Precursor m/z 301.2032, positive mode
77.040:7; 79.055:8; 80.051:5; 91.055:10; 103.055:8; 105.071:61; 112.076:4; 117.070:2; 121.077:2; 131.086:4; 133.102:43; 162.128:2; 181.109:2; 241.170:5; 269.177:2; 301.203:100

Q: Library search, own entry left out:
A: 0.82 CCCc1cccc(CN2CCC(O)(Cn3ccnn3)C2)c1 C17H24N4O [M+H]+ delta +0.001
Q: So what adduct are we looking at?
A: [M+H]+
Q: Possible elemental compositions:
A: C9H26ClFN8 (+2.1 ppm), C17H24N4O (+3.0 ppm), C16H29ClN2O (-3.1 ppm); 11 CHNOPSFCl formulas within 10 ppm
Q: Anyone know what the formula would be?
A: C17H24N4O
Q: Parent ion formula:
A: C17H25N4O+
Q: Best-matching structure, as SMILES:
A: CCc1ccccc1CCN1CC(OC)C(c2c[nH]nn2)C1
Q: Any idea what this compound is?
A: 4-[(3S,4S)-1-[2-(2-ethylphenyl)ethyl]-4-methoxypyrrolidin-3-yl]-1H-1,2,3-triazole
Q: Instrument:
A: Bruker timsTOF Pro 2
Q: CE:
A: 20/40/60 eV combined
Q: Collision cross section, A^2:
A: 171.2
